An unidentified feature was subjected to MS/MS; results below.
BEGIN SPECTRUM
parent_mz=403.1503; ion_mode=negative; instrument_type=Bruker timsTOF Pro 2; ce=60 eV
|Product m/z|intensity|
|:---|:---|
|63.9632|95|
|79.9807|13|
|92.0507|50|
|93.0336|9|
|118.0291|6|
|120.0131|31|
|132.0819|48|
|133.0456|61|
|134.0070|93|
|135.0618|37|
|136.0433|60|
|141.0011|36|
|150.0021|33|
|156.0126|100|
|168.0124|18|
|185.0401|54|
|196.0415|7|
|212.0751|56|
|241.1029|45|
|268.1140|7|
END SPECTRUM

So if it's [M-H]-, the molecule itself is 403.1503 + 1.0073 = 404.1576 Da.
Tolerance 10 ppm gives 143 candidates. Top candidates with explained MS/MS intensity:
C14H25N6O6P +0.6 ppm, 79%
C18H26F2N2O4S -1.4 ppm, 99%
C21H25FN2O3S +1.4 ppm, 100%
C16H20F4N6O2 -2.0 ppm, 83%
C11H23F3N8O3S +2.4 ppm, 77%
Most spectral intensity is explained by C21H25FN2O3S; it sits at +1.4 ppm with RDBE 10.
Key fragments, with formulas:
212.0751 C10H14NO2S-, loss of C11H10FNO
156.0126 C6H6NO2S-, loss of C15H18FNO
136.0433 C4H10NO2S-, loss of C17H14FNO
133.0456 C9H6F-, loss of C12H18N2O3S
63.9632 O2S-, loss of C21H24FN2O
Substructures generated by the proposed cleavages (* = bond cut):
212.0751 *c1ccccc1S(=O)(=O)NC(C)(C)C
156.0126 *NS(=O)(=O)c1ccccc1*
136.0433 *S(=O)(=O)NC(C)(C)C
133.0456 *C1CC1c1ccc(F)cc1
Record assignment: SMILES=CC(C)(C)NS(=O)(=O)c1ccccc1CNC(=O)C1CC1c1ccc(F)cc1; formula=C21H25FN2O3S
